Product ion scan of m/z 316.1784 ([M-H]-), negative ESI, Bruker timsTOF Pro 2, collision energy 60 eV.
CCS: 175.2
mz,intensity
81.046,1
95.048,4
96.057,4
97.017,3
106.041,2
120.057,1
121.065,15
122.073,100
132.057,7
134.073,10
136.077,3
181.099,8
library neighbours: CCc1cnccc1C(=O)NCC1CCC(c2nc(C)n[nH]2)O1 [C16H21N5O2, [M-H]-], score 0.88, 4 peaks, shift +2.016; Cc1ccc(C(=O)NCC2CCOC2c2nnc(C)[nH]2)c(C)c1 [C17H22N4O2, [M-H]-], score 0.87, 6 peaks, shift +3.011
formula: C16H23N5O2
smiles: Cc1nc(C2CCCN2C(=O)C23CCCCC2NC(=O)C3)n[nH]1
